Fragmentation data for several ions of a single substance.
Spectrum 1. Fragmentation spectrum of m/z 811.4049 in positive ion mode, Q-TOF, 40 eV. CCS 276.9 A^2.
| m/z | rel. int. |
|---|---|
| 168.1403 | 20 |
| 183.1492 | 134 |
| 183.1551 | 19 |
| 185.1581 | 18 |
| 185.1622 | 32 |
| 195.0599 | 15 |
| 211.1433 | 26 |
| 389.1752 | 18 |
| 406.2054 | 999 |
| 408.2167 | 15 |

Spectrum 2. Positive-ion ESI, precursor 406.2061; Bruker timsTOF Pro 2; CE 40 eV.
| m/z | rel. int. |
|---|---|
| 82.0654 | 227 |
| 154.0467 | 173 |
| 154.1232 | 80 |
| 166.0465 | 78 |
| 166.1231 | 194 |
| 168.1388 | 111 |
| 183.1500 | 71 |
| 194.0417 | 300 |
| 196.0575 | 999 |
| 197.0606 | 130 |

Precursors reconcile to 405.1988 from 811.4049 as [2M+H]+, 405.1988 from 406.2061 as [M+H]+.
FORMULA	C20H25F2N5O2
FRAGMENTS	from the [2M+H]+ precursor, 406.2054 C20H26F2N5O2+; 183.1492 C10H19N2O+
SMILES	Cc1c(C(=O)N2CCC(C3OCCCC3N)CC2)nnn1-c1ccc(F)c(F)c1
